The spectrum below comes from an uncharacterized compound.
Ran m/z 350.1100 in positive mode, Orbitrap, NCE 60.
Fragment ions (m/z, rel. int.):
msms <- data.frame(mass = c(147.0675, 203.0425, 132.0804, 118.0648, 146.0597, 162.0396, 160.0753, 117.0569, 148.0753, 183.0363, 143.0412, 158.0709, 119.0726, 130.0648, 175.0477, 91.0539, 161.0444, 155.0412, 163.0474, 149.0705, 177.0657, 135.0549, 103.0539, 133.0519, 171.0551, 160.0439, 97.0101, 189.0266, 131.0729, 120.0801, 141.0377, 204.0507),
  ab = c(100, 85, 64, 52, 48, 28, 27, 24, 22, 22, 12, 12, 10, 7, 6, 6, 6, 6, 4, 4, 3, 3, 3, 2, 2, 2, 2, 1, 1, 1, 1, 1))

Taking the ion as [M+H]+, the neutral mass is 350.1100 - 1.0073 = 349.1027 Da.
For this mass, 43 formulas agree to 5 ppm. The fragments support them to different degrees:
C10H11F4N9O +1.3 ppm, 99%
C14H15N5O6 +1.4 ppm, 94%
C17H14F3N3O2 -3.1 ppm, 99%
Tie-break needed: C17H14F3N3O2 = C10H11F4N9O on fragment coverage. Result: C17H14F3N3O2 (-3.1 ppm, RDBE 11).
Assign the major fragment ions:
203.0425 C8H6F3N2O+, loss of C9H9NO
162.0396 C6H5F3N2+, loss of C11H10NO2
160.0753 C10H10NO+, loss of C7H5F3N2O
147.0675 C9H9NO+, loss of C8H6F3N2O
146.0597 C9H8NO+, loss of C8H7F3N2O
132.0804 C9H10N+, loss of C8H5F3N2O2
118.0648 C8H8N+, loss of C9H7F3N2O2
Substructures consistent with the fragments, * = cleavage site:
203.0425 *CC(=O)Nc1ccc(C(F)(F)F)nc1
162.0396 *Nc1ccc(C(F)(F)F)nc1
160.0753 *COc1cccc2c1ccn2C
147.0675 *Oc1cccc2c1ccn2C
It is EiM08-38345, C17H14F3N3O2; SMILES string Cn1ccc2c(OCC(=O)Nc3ccc(C(F)(F)F)nc3)cccc21.
